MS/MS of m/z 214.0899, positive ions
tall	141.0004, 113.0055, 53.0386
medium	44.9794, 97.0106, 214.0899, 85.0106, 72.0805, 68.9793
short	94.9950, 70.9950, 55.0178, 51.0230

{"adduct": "[M+H]+", "formula": "C10H15NO2S", "fragments": "141.0004 C6H5O2S+; 113.0055 C5H5OS+; 97.0106 C5H5S+; 85.0106 C4H5S+; 72.0805 C4H10N+; 53.0386 C4H5+", "smiles": "CCN(CC)Cc1ccc(C(=O)O)s1", "name": "5-[(diethylamino)methyl]thiophene-2-carboxylic acid", "instrument": "Orbitrap ID-X, MSn scans merged into one pseudo-MS2", "collision_energy": "merged NCE 15/20/30/40/60"}
